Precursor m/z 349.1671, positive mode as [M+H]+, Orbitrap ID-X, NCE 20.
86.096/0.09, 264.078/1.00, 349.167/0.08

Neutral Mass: 348.1605
Formula: C19H25ClN2O2
Precursor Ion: C19H26ClN2O2+
Name: 2-[2-chloro-6-(piperidine-1-carbonyl)phenyl]-1-(piperidin-1-yl)ethan-1-one
Smiles: O=C(Cc1c(Cl)cccc1C(=O)N1CCCCC1)N1CCCCC1
